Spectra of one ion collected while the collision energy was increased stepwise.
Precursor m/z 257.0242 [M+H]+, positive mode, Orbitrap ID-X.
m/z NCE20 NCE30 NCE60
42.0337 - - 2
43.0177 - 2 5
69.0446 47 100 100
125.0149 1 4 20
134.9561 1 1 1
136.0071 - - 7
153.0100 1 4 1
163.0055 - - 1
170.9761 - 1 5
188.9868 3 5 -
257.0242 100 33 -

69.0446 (C3H5N2+) becomes the base peak at high energy, while 257.0242 (C11H11Cl2N2O+) holds that role at low energy.
Top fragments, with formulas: 125.0149 C7H6Cl+, 69.0446 C3H5N2+
Suggest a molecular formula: C11H10Cl2N2O
Best-matching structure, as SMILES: Clc1cc(Cl)ccc1C(O)Cn1ccnc1
